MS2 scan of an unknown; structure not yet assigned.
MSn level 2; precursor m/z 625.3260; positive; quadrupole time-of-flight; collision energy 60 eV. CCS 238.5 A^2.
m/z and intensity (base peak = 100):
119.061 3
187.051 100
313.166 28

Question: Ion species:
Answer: [2M+H]+
Question: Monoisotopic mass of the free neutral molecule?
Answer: 312.1586
Question: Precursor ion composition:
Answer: C34H41N8O4+
Question: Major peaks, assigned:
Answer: 313.166 C17H21N4O2+, 187.051 C10H7N2O2+
Question: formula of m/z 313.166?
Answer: C17H21N4O2+
Question: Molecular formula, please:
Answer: C17H20N4O2
Question: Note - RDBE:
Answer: 10
Question: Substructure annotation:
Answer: amide; secondary amine; pyridine; pyrrolidine; pyrimidine
Question: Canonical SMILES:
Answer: Cc1ccc2ncc(C(=O)N3CCC4CCC(C3)N4)c(=O)n2c1
